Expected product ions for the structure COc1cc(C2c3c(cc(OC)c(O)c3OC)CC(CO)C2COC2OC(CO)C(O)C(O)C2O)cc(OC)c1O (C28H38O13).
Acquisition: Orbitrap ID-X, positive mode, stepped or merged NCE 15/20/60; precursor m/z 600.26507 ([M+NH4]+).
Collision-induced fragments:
129.06993  0.041
131.08557  0.062
153.01837  0.115
159.08050  0.142 <C11H11O+>
161.09618  0.033
187.07555  0.096 <C12H11O2+>
189.09111  0.051 <C12H13O2+>
204.07825  0.056 <C12H12O3+>
249.11241  1.000 <C14H17O4+>
251.12811  0.075 <C14H19O4+>
267.12294  0.458 <C14H19O5+>
299.07648  0.080
